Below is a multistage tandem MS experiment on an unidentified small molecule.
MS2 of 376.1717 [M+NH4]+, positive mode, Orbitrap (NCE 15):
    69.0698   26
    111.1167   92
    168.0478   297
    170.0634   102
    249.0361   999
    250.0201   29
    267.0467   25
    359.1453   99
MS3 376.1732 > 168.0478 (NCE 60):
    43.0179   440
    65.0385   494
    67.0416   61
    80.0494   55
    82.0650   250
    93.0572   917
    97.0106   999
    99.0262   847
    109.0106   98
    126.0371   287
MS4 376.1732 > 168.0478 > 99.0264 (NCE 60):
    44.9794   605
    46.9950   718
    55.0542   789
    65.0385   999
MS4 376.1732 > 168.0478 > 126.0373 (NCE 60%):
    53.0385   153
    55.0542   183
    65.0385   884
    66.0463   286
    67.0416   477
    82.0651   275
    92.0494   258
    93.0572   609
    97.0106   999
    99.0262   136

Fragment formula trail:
C16H30N3O3S2+ -(C8H20N2O2S)-> C8H10NOS+ -(C3H3NO)-> C5H7S+
C16H30N3O3S2+ -(C8H20N2O2S)-> C8H10NOS+ -(C2H2O)-> C6H8NS+
FORMULA: C16H26N2O3S2
SMILES: C1CCCCCCC1NS(=O)(=O)c1ccc(CCNC(C)=O)s1
